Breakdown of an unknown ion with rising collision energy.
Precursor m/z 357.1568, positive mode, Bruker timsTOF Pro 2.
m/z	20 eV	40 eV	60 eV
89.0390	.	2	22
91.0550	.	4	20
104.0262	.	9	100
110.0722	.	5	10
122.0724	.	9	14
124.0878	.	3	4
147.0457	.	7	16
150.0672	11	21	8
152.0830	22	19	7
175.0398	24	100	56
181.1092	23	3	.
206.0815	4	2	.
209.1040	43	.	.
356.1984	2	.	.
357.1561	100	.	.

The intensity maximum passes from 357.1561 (C18H21N4O4+) at low energy to 104.0262 (C5H2N3+) at high energy.
1. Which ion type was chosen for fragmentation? [M+H]+
2. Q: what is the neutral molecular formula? C18H20N4O4
3. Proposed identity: 3-methoxy-N-methyl-N-{[(2S,3S)-3-(1H-1,2,4-triazol-5-yl)oxolan-2-yl]methyl}-1-benzofuran-2-carboxamide
4. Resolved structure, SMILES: COc1c(C(=O)N(C)CC2OCCC2c2ncn[nH]2)oc2ccccc12
